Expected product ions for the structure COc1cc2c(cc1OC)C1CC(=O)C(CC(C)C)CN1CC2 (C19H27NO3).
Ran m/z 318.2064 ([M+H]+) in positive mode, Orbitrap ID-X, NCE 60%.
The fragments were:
79.0538:83[C6H7+] 81.0695:111[C6H9+] 105.0695:153[C8H9+] 121.0646:188[C8H9O+] 129.0697:88[C10H9+] 133.0646:119[C9H9O+] 145.0647:190[C10H9O+] 146.0726:162[C10H10O+] 150.0675:320[C9H10O2+] 159.0805:152[C11H11O+] 160.0883:999[C11H12O+] 161.0596:131[C10H9O2+] 165.0911:392[C10H13O2+] 176.0835:469[C11H12O2+] 177.0914:245[C11H13O2+] 189.0914:152[C12H13O2+] 190.0863:411[C11H12NO2+] 191.1070:457[C12H15O2+] 192.1020:155[C11H14NO2+] 206.1180:272[C12H16NO2+]
